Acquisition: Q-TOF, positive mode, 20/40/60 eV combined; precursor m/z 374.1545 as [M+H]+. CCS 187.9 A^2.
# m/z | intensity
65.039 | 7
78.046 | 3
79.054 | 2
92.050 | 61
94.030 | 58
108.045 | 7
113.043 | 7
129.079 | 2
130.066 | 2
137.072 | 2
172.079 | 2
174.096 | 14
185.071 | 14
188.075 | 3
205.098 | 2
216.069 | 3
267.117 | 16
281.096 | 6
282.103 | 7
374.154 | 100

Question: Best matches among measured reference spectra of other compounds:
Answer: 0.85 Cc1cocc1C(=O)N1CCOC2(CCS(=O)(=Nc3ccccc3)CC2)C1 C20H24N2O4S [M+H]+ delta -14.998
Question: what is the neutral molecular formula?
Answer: C19H23N3O3S
Question: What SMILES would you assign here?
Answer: O=C(c1cc[nH]c1)N1CCOC2(CCS(=O)(=Nc3ccccc3)CC2)C1
Question: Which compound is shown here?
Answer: 9-(phenylimino)-4-(1H-pyrrole-3-carbonyl)-1-oxa-9lambda6-thia-4-azaspiro[5.5]undecan-9-one
